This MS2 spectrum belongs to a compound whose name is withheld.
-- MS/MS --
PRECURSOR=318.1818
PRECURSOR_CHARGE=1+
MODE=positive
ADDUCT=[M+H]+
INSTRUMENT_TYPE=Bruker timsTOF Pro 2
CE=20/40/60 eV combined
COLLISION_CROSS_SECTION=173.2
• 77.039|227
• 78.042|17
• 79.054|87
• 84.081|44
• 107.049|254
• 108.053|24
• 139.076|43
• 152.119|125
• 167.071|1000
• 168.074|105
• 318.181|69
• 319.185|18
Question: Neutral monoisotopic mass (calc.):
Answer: 317.1739
Question: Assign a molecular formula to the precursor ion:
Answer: C17H24N3O3+
Question: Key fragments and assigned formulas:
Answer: 167.071 C9H11O3+; 107.049 C7H7O+; 77.039 C6H5+
Question: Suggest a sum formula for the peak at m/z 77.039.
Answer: C6H5+
Question: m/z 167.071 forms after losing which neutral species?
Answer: C8H13N3
Question: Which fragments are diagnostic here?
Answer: 84.081 = tetrahydropyridinium (piperidine type)
Question: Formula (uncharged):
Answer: C17H23N3O3
Question: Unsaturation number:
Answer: 8
Question: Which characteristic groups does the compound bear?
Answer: ester; methoxy; tertiary amine; piperidine; furan; pyrazole
Question: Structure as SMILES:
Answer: COC(=O)c1oc(C(C)N2CCC(n3cccn3)CC2)cc1C
